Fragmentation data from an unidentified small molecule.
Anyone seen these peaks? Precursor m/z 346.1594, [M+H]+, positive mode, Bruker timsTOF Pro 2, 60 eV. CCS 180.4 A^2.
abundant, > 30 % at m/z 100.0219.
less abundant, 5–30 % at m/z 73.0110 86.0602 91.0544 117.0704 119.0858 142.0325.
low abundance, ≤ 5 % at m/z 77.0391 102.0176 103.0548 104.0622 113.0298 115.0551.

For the [M+H]+ case the neutral comes to 346.1594 - 1.0073 = 345.1521 Da.
formula_candidates=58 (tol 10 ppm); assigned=C18H23N3O2S; error=+3.0 ppm; rdbe=9
Peak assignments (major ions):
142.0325 C6H8NOS+, loss of C12H16N2O
119.0858 C9H11+, loss of C9H13N3O2S
100.0219 C4H6NS+, loss of C14H18N2O2
91.0544 C7H7+, loss of C11H17N3O2S; benzyl/tropylium
86.0602 C4H8NO+, loss of C14H16N2OS
Possible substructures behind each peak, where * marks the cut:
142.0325 *OCC(*)c1nc(C)cs1
119.0858 *Cc1ccccc1CC
100.0219 *c1nc(C)cs1
86.0602 *C1COCCN1*
Correct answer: CCc1ccccc1CNC(=O)N1CCOCC1c1nc(C)cs1 with formula C18H23N3O2S
